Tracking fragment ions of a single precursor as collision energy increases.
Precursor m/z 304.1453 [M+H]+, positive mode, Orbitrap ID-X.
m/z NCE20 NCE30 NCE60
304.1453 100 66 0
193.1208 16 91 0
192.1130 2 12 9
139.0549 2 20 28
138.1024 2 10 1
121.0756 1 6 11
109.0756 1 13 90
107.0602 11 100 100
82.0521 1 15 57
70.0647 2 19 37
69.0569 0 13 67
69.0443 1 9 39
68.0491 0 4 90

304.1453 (C16H19FN3O2+) is most intense at low collision energy but is overtaken by 107.0602 (C6H7N2+) at high collision energy.
- Product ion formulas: 193.1208 C10H15N3O+, 192.1130 C10H14N3O+, 139.0549 C8H8FO+, 121.0756 C7H9N2+, 109.0756 C6H9N2+, 107.0602 C6H7N2+, 82.0521 C4H6N2+, 70.0647 C4H8N+
- Suggest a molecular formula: C16H18FN3O2
- SMILES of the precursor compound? Fc1ccccc1OC(C)C(=O)N1CC(Cn2ccnc2)C1
